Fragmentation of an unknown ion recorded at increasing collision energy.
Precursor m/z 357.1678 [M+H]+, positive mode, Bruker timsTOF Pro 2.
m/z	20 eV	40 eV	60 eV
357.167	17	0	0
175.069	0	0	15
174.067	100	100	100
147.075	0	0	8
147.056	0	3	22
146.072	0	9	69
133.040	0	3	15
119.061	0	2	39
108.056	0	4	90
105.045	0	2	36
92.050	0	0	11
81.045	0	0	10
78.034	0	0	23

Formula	C17H20N6O3
Smiles	Cc1cc2ncc(C(=O)N3CC(C)OC(c4nc(C)no4)C3)c(C)n2n1
